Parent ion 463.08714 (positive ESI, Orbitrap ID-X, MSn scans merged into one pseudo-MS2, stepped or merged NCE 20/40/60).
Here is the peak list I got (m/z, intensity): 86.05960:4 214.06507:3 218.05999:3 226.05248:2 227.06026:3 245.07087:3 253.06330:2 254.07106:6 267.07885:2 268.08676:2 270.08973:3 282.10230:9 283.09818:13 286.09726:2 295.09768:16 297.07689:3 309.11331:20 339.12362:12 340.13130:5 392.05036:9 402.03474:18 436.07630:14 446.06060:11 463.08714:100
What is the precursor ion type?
[M+H]+
So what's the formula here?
C22H19BrN6O
Major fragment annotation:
446.06060 C22H17BrN5O+, 402.03474 C20H13BrN5+, 392.05036 C19H15BrN5+, 283.09818 C18H11N4+, 86.05960 C4H8NO+
Compound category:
Pyridines and derivatives / Bipyridines and oligopyridines
Structure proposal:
c12ncnc(N)c1c(-c1cccc(Br)c1)cc(-c1ccc(N3CCOCC3)nc1)n2
